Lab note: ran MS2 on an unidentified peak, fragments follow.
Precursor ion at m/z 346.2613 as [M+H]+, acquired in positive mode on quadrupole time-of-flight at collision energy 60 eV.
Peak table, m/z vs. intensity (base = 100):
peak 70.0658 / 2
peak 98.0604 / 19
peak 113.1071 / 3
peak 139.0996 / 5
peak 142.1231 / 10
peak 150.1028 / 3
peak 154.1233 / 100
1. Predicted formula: C19H31N5O
2. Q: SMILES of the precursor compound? CC(C)(C)C(=O)N1CCCN(Cc2nnc(C3CC3)n2C2CC2)CC1
3. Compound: 1-{4-[(4,5-dicyclopropyl-4H-1,2,4-triazol-3-yl)methyl]-1,4-diazepan-1-yl}-2,2-dimethylpropan-1-one
